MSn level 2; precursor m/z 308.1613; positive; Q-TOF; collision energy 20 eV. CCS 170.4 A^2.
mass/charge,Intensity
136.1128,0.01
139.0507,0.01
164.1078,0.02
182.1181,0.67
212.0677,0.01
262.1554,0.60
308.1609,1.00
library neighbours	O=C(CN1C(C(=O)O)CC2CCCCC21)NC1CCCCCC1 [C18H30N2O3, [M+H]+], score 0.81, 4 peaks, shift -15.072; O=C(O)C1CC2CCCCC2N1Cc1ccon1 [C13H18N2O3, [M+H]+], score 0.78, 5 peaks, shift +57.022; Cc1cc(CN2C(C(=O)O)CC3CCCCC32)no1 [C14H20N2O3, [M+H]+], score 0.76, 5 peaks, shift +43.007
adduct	[M+H]+
neutral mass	307.1532
formula	C15H21N3O4
precursor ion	C15H22N3O4+
fragments	262.1554 C14H20N3O2+; 182.1181 C10H16NO2+
groups	carboxylic acid; amide; tertiary amine; pyrrolidine
smiles	Cc1cc(NC(=O)CN2C(C(=O)O)CC3CCCCC32)no1
